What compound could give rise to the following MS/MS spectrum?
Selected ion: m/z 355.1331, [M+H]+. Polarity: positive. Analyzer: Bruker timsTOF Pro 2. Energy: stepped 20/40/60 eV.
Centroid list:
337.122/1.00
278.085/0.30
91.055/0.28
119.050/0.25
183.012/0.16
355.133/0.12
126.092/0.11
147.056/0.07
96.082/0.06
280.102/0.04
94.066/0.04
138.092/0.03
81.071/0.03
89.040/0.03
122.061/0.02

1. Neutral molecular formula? C16H22N2O5S
2. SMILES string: C1(O)(CC(=O)NC)CCCN(S(=O)(=O)c2ccc3c(c2)COC3)C1
3. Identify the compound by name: 2-[1-(1,3-dihydro-2-benzofuran-5-sulfonyl)-3-hydroxypiperidin-3-yl]-N-methylacetamide
